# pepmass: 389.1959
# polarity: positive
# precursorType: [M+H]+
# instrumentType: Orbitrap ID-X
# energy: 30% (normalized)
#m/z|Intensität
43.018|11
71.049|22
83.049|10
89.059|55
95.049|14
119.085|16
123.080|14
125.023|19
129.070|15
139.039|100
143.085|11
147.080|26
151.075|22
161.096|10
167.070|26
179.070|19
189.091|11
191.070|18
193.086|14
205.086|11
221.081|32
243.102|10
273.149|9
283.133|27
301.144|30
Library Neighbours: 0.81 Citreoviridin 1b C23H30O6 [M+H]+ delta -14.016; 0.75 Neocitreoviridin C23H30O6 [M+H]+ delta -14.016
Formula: C22H28O6
Precursor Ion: C22H29O6+
Np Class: Polyketides > Linear polyketides
Groups: alcohol, methoxy
Smiles: COc1cc(=O)oc(C=CC=CC=CC=CC2(C)OC(C)C(C)(O)C2O)c1C
Name: 7-desmethylcitreoviridin
Reported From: Aspergillus terreus
